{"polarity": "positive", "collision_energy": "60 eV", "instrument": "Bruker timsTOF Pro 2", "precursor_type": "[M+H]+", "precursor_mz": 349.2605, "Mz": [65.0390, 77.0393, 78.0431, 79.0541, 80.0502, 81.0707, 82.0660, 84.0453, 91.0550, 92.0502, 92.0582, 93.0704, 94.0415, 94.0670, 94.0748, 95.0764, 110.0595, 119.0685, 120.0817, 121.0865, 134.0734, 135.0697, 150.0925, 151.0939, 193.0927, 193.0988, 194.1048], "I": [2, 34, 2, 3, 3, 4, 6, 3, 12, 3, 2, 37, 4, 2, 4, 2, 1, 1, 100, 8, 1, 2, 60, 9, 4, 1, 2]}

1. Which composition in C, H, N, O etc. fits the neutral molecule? C19H32N4O2
2. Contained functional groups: methoxy, secondary amine, urea, pyridine, piperidine
3. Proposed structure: c1(OC)c(C)cnc(CNC(=O)NC2CC(C)(C)NC(C)(C)C2)c1C
